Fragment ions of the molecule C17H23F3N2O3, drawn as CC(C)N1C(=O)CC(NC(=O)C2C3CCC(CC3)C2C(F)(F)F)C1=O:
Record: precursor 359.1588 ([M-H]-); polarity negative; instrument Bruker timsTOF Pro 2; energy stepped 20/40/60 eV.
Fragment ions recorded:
strong (>30%): 180.0838 359.1594 [C17H22F3N2O3-]
medium (5-30%): 299.1386 [C15H18F3N2O-] 339.1533 [C17H21F2N2O3-]
weak (<5%): 94.0296 [C5H4NO-] 160.0779 276.1387 314.1529
